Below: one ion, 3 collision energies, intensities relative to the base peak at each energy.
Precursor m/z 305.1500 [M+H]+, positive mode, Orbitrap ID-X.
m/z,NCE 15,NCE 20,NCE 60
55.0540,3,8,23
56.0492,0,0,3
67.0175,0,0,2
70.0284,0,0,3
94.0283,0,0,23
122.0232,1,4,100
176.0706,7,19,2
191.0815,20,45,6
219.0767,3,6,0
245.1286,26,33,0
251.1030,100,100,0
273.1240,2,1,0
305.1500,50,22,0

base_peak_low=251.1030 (C12H15N2O4+); base_peak_high=122.0232 (C6H4NO2+)
1. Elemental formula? C16H20N2O4
2. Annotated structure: COC(=O)C1CCCN1C(=O)c1ccnc(OCC2CC2)c1
